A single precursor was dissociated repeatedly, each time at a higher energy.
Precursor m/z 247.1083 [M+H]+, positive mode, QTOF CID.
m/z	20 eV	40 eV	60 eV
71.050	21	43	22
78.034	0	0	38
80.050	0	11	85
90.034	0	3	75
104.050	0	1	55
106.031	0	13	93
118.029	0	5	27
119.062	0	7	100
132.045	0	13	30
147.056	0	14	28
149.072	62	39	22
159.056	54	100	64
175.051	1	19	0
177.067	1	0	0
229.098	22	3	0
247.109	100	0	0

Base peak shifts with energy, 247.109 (C13H15N2O3+) first, then 119.062 (C7H7N2+) at the top of the ramp.
{"fragments": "229.098 C13H13N2O2+, 175.051 C9H7N2O2+, 159.056 C9H7N2O+, 149.072 C8H9N2O+, 147.056 C8H7N2O+, 132.045 C8H6NO+, 119.062 C7H7N2+, 118.029 C7H4NO+", "formula": "C13H14N2O3", "smiles": "C1CCC(C(=O)Nc2cccc3oc(C)nc23)O1"}
